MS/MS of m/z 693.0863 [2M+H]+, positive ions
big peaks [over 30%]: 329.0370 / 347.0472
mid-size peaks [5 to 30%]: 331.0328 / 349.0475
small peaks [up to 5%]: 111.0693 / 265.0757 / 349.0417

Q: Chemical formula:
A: C13H15ClN2O5S
Q: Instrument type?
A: Bruker timsTOF Pro 2
Q: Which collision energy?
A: 40 eV
Q: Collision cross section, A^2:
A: 249.4
